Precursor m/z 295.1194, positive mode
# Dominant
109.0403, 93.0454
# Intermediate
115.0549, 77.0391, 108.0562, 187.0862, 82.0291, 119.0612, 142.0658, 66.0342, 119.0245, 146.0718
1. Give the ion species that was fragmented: [M+H]+
2. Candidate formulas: C16H14N4O2 (+1.5 ppm), C15H19ClN2O2 (-4.7 ppm), C12H22O6S (-5.4 ppm); 32 CHNOPSFCl formulas within 10 ppm
3. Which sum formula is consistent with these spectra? C16H14N4O2
4. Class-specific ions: 77.0391 = phenyl
5. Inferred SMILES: Cc1[nH]ncc1C(=O)Nc1ccc(Oc2ccccc2)nc1
6. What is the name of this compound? 5-methyl-N-(6-phenoxypyridin-3-yl)-1H-pyrazole-4-carboxamide
7. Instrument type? Bruker timsTOF Pro 2
8. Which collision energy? 60 eV
9. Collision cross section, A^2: 174.6
